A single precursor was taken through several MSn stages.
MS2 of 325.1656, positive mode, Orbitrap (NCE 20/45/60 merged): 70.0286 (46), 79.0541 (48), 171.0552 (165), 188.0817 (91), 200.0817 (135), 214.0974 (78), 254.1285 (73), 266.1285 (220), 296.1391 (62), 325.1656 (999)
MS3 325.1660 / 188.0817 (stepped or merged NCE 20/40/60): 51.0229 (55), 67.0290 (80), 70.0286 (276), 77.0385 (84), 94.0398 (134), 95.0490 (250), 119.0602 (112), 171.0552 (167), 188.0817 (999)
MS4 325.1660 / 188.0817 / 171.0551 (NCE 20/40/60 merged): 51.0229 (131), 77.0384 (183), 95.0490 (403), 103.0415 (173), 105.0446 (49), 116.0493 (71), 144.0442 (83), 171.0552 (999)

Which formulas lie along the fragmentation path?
C18H21N4O2+, minus C8H11NO gives C10H10N3O+, minus H3N gives C10H7N2O+
ADDUCT: [M+H]+
FORMULA: C18H20N4O2
SMILES: O=C1CC2(CCCN(c3nccc(Oc4ccccc4)n3)C2)CN1
